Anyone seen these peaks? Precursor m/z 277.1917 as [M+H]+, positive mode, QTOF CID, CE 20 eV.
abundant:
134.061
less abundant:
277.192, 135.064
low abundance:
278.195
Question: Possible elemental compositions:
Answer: C9H24N8S (-0.1 ppm), C16H24N2O2 (+2.3 ppm), C15H29ClO2 (-4.3 ppm), C9H21FN8O (+7.9 ppm), C13H28N2O2S (-9.9 ppm); 8 CHNOPSFCl formulas within 10 ppm
Question: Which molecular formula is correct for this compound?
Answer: C16H24N2O2
Question: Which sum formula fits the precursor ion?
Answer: C16H25N2O2+
Question: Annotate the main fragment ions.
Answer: 134.061 C8H8NO+
Question: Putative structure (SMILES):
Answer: CC(C)C1OCCC1CNC(=O)CCc1ccccn1
